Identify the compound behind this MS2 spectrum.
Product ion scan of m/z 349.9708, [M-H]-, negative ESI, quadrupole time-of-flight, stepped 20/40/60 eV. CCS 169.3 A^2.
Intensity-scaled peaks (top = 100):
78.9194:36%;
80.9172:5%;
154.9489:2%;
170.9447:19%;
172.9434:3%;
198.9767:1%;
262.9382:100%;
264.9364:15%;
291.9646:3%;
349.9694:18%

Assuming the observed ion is [M-H]-, M is 349.9708 + 1.0073 = 350.9781 Da.
Allowing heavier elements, C11H14BrNO5S fits at +1.3 ppm (RDBE 5).
Identify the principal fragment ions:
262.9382 C8H8BrO3S-, loss of C3H5NO2
170.9447 C6H4BrO-, loss of C5H9NO4S
78.9194 Br-, loss of C11H13NO5S; bromide
Which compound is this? 2-(N-methyl-3-bromo-4-ethoxybenzenesulfonamido)acetic acid, C11H14BrNO5S, SMILES c1(S(=O)(=O)N(C)CC(=O)O)ccc(OCC)c(Br)c1.
